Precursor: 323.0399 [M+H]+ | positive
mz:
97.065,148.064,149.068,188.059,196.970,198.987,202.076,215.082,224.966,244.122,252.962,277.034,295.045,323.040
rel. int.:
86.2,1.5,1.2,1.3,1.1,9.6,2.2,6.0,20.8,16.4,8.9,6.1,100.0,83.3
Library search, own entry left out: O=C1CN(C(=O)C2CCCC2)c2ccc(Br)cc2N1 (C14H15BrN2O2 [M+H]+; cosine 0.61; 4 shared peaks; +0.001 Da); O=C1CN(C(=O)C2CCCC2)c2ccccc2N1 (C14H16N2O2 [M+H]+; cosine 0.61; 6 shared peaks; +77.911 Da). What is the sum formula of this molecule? C14H15BrN2O2. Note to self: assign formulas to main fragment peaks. 295.045 C13H16BrN2O+, 224.966 C8H6BrN2O+, 97.065 C6H9O+. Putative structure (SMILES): CCC1CC1C(=O)N1CC(=O)Nc2cc(Br)ccc21. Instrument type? Bruker timsTOF Pro 2. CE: 20 eV.
